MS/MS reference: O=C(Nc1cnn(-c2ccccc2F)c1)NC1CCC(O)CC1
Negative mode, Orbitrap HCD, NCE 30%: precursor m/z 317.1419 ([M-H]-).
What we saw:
# 5–30 %
108.0564 112.0764 [C6H10NO-] 140.0710 [C7H10NO2-] 156.0561 [C9H6N3-] 182.0357 [C10H4N3O-]
# > 30 %
41.9981 [CNO-] 149.0515 150.0667 [C7H8N3O-] 176.0623 [C9H7FN3-]
